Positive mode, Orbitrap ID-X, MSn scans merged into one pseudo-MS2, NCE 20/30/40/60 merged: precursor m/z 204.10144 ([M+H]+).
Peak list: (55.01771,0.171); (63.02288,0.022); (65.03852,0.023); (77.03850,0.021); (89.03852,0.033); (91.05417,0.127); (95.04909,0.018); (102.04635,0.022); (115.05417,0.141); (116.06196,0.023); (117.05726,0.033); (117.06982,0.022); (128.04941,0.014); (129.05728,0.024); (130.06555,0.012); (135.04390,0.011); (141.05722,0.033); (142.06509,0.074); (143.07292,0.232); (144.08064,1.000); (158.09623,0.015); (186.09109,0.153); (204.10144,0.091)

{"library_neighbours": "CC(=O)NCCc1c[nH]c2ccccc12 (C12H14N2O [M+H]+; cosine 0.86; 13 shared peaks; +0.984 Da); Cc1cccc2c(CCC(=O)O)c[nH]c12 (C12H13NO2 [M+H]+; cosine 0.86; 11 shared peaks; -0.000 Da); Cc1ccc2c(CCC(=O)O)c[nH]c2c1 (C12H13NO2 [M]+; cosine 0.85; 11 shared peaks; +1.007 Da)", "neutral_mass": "203.0946", "candidate_formulas": "C7H14ClN5 (+1.9 ppm), C12H13NO2 (-2.3 ppm), C7H13F4NO (+4.1 ppm)", "formula": "C12H13NO2", "fragments": "186.09109 C12H12NO+, 144.08064 C10H10N+, 143.07292 C10H9N+, 142.06509 C10H8N+, 141.05722 C10H7N+, 117.05726 C8H7N+, 115.05417 C9H7+, 55.01771 C3H3O+", "groups": "carboxylic acid; benzene ring; indole", "smiles": "Cc1cccc2[nH]cc(CCC(=O)O)c12"}
